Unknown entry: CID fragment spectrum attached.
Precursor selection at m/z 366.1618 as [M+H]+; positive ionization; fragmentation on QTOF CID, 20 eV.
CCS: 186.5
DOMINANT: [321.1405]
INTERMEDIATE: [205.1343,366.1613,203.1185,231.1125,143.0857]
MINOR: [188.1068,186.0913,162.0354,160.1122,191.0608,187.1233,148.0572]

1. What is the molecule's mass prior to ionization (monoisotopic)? 365.1540
2. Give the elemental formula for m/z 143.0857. C11H11+
3. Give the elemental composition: C21H20FN3O2
4. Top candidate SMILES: NC(=O)C1(c2ccccc2)CCN(C(=O)c2cc3cc(F)ccc3[nH]2)CC1
